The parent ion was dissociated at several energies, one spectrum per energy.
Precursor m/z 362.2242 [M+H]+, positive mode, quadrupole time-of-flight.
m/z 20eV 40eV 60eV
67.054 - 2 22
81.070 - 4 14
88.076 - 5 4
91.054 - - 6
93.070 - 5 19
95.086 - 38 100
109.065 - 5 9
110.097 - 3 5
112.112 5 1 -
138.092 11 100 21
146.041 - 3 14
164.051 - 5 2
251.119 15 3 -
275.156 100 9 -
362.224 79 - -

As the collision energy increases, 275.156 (C16H20FN2O+) gives way to 95.086 (C7H11+) as the dominant ion.
Q: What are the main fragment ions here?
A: 275.156 C16H20FN2O+, 251.119 C13H16FN2O2+, 146.041 C9H5FN+, 138.092 C8H12NO+, 95.086 C7H11+, 93.070 C7H9+, 81.070 C6H9+, 67.054 C5H7+
Q: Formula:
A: C20H28FN3O2
Q: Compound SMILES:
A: O=C(NCC(c1ccccc1F)N1CCOCC1)N1CCC2CCCC21
